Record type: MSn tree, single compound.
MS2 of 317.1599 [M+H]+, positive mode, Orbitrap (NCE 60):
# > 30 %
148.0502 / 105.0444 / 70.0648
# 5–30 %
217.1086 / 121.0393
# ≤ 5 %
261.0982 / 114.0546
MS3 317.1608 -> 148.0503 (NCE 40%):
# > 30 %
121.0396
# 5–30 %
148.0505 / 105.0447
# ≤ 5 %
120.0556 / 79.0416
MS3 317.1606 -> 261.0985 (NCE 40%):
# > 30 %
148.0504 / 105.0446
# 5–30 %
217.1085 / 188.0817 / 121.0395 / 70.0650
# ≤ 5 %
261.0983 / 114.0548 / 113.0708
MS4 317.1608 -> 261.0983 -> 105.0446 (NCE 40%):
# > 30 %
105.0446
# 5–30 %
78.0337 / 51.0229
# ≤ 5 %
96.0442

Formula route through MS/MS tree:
C16H21N4O3+ -(C9H15NO2)-> C7H6N3O+
C16H21N4O3+ -(C4H8)-> C12H13N4O3+ -(C6H8N2O3)-> C6H5N2+
What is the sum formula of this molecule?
C16H20N4O3
Structure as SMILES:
CC(C)(C)OC(=O)N1CCCC1c1nc(-c2ccncc2)no1
